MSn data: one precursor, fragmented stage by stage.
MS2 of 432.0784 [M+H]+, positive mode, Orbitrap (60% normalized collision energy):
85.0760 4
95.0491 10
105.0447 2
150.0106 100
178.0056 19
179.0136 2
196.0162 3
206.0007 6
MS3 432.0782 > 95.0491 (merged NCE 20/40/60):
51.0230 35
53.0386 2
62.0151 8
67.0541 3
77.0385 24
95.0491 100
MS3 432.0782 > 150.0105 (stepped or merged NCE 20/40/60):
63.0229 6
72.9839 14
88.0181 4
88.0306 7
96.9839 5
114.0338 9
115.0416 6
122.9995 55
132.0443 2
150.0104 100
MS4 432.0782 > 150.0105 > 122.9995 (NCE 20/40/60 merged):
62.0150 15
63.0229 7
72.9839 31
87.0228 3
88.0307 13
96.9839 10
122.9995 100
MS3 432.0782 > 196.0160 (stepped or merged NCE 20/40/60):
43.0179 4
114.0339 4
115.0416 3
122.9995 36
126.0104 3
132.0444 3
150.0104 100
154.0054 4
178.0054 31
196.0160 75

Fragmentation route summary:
C20H19ClN3O4S+ -(C12H14N2O4S)-> C8H5ClN+ -(CHN)-> C7H4Cl+
Formula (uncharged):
C20H18ClN3O4S
Resolved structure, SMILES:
O=C(c1cc(=O)[nH]c2ccc(Cl)cc12)N1CCN(S(=O)(=O)c2ccccc2)CC1
